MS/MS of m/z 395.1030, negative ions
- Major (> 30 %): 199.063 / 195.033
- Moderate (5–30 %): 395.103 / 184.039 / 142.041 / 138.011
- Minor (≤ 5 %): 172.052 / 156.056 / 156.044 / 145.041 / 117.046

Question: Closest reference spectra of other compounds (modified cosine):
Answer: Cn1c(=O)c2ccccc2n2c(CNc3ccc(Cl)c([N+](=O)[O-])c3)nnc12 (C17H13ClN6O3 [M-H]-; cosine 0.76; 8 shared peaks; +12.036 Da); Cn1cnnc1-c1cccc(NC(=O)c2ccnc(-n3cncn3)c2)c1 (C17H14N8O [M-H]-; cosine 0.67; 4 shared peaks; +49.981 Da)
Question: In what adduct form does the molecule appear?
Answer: [M-H]-
Question: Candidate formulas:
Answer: C19H17ClN6O2 (+0.3 ppm), C21H17FN2O5 (-4.7 ppm), C12H26Cl2N2O8 (+9.2 ppm); 187 CHNOPSFCl formulas within 10 ppm
Question: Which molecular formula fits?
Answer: C19H17ClN6O2
Question: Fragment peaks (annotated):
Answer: 199.063 C10H7N4O-, 195.033 C9H8ClN2O-, 138.011 C7H5ClN-
Question: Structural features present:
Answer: amide; aniline nitrogen; benzene ring; pyrimidine; aryl chloride
Question: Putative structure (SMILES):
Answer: CNC(=O)c1ccc(NCc2nnc3n(C)c(=O)c4ccccc4n23)cc1Cl
Question: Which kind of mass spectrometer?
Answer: Bruker timsTOF Pro 2
Question: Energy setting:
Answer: 20/40/60 eV combined
Question: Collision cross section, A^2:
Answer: 195.9
